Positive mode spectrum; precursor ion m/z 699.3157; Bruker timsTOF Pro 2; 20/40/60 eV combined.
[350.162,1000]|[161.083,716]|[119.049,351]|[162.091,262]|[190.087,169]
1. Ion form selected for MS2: [2M+H]+
2. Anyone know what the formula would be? C19H19N5O2
3. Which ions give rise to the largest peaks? 350.162 C19H20N5O2+; 161.083 C8H9N4+; 119.049 C8H7O+
4. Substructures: amide; benzene ring
5. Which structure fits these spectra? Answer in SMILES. Cc1cccc(C(=O)NC(C)C(=O)Nc2ccc(-c3nnc[nH]3)cc2)c1
